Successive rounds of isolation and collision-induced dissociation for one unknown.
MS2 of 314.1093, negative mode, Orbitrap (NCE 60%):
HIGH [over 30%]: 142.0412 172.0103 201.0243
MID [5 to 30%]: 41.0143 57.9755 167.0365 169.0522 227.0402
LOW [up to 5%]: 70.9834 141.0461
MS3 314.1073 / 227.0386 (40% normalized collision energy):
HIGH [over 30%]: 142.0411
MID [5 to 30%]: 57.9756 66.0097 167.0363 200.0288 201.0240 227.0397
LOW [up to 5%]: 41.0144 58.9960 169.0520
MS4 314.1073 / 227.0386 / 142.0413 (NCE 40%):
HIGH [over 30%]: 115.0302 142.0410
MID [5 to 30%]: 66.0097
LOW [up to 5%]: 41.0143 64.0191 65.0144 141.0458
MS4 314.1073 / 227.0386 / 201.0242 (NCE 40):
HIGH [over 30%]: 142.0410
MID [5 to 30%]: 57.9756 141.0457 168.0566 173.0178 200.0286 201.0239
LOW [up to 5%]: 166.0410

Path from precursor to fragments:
C15H16N5OS-, minus C4H9NO gives C11H7N4S-, minus C2H2 gives C9H5N4S-
Q: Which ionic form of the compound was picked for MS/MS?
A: [M-H]-
Q: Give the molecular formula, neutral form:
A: C15H17N5OS
Q: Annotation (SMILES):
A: c1ccc2c(c1)[nH]c1nc(SCCN3CCOCC3)nnc12
